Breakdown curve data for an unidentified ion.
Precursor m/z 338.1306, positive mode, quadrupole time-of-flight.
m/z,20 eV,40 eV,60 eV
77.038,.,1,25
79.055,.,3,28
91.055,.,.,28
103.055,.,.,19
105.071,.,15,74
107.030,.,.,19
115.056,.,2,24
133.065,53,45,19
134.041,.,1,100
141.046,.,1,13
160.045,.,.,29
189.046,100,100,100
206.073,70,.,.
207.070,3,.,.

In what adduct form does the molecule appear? [M+H]+
Major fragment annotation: 206.073 C10H9FN3O+, 189.046 C10H6FN2O+, 160.045 C9H5FN2+, 79.055 C6H7+, 77.038 C6H5+
Elemental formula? C19H16FN3O2
What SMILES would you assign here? O=C(NC1c2ccccc2CC1O)c1ccn(-c2ccc(F)cc2)n1
